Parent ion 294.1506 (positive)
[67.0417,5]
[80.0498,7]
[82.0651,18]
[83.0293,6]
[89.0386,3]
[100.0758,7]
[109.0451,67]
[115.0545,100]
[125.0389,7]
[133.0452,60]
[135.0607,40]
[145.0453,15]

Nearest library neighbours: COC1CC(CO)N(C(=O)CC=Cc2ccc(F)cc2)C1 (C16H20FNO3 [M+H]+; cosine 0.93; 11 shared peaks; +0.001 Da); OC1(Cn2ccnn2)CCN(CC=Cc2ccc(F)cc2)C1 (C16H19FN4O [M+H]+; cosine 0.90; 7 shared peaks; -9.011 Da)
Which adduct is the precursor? [M+H]+
Formula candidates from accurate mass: C16H20FNO3 (+2.1 ppm), C13H25Cl2N3 (+2.6 ppm), C11H21ClFN5O (+5.0 ppm), C9H23N7S2 (-7.9 ppm); 18 CHNOPSFCl formulas within 10 ppm
Formula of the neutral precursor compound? C16H20FNO3
Notable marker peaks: 109.0451 = fluorobenzyl
Report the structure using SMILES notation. COC1CC(CO)N(C(=O)CC=Cc2ccccc2F)C1
Which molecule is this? 4-(2-fluorophenyl)-1-[(2S,4R)-2-(hydroxymethyl)-4-methoxypyrrolidin-1-yl]but-3-en-1-one
Instrument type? Bruker timsTOF Pro 2
Which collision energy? 60 eV
Collision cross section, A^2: 169.7
